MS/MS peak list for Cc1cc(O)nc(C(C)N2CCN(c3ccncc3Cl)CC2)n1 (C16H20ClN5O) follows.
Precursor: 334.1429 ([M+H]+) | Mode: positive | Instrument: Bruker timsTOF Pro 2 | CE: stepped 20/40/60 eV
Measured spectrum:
strong (>30%): 224.096 [C11H15ClN3+] 334.143 [C16H21ClN5O+]
medium (5-30%): 111.056 [C5H7N2O+] 139.007 [C6H4ClN2+] 155.038 [C7H8ClN2+] 167.038 [C8H8ClN2+] 195.057
weak (<5%): 84.045 84.082 [C5H10N+] 111.996 [C5H3ClN+]
Ion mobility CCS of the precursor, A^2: 180.8
